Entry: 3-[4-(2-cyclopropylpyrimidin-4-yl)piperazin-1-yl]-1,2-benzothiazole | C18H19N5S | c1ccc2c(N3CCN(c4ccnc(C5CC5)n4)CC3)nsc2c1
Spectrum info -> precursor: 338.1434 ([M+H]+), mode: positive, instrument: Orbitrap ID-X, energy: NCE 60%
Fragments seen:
data <- data.frame(peak_mz = c(162.1025, 203.0638, 177.0481, 95.0601, 135.0914, 119.0601, 81.0331, 133.0631),
  ab = c(100, 55, 39, 27, 21, 20, 18, 17),
  assignment = c("C9H12N3+", "C11H11N2S+", "C9H9N2S+", NA, NA, "C7H7N2+", NA, "C7H7N3+"))
